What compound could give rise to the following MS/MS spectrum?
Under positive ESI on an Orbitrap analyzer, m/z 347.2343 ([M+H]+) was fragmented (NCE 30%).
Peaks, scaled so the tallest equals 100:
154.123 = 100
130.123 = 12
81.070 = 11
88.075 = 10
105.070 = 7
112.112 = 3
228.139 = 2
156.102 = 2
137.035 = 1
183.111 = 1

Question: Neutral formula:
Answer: C20H30N2O3
Question: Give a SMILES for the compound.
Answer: C1CCC(CC(=O)NCc2cccc(COC)c2)(N2CCOCC2)C1
